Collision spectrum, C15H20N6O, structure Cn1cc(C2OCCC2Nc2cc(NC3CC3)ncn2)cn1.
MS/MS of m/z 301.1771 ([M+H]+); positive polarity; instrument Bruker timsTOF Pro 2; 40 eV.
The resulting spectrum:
mz           Int.
=========================
283.167      50
271.168      70
268.144      22
254.133      28
253.121      31
227.126      38
199.100      21
172.086      40
160.087      35
151.095      81
133.077      42
123.092      29
123.056      33
121.077      68
107.061      36
95.061       100
